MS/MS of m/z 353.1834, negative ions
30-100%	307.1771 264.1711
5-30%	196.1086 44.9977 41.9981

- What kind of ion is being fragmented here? [M+HCOO]-
- Possible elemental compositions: C15H24N4O3 (+1.2 ppm), C10H25ClN8O (+3.9 ppm), C9H25N8O2P (+4.5 ppm), C14H29ClN2O3 (-4.8 ppm); 8 CHNOPSFCl formulas within 5 ppm
- Elemental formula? C15H24N4O3
- What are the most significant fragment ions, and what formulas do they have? 307.1771 C15H23N4O3-; 196.1086 C9H14N3O2-; 41.9981 CNO-
- Characteristic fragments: 41.9981 = cyanate
- Structure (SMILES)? C(NC(=O)NCc1cn(C(C)(C)C)c(=O)[nH]c1=O)C1CCC1
- Instrument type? Orbitrap ID-X
- Which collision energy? NCE 15%
